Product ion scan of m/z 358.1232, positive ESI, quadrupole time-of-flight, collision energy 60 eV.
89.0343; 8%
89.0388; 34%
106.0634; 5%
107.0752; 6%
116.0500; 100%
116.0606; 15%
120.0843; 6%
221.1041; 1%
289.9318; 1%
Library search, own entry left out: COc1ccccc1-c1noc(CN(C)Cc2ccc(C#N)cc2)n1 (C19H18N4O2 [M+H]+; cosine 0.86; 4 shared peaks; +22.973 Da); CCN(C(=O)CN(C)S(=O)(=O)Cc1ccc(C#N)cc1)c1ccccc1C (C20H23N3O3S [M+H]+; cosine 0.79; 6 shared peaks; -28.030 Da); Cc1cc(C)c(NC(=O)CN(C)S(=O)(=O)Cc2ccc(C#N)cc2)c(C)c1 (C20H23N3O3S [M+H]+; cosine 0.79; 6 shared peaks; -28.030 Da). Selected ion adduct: [M+H]+. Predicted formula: C18H19N3O3S. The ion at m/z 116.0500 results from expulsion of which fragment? C10H14N2O3S. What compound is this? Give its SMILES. Cc1ccccc1NC(=O)CN(C)S(=O)(=O)Cc1ccc(C#N)cc1.
